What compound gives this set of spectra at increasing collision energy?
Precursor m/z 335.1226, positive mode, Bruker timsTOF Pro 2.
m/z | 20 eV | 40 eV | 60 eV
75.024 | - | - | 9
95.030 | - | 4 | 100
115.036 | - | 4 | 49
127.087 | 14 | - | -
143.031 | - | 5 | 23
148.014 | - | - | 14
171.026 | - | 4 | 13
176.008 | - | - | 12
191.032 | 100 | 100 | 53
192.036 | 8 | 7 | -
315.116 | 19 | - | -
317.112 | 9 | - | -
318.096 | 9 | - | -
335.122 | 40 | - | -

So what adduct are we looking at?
[M+H]+
Major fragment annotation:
315.116 C14H17F2N2O4+; 191.032 C8H6F3O2+; 176.008 C7H3F3O2+; 171.026 C8H5F2O2+; 148.014 C6H3F3O+; 143.031 C7H5F2O+; 127.087 C6H11N2O+; 115.036 C6H5F2+
Which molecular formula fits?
C14H17F3N2O4
SMILES:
CCc1occ(C(F)(F)F)c1C(=O)N1CC(O)C(CC(N)=O)C1
Common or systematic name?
rac-2-[(3R,4S)-1-[2-ethyl-4-(trifluoromethyl)furan-3-carbonyl]-4-hydroxypyrrolidin-3-yl]acetamide
